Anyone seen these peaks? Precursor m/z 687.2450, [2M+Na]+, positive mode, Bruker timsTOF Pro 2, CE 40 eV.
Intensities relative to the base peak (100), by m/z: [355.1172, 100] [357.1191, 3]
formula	C19H16N4O2
fragments	355.1172 C19H16N4NaO2+
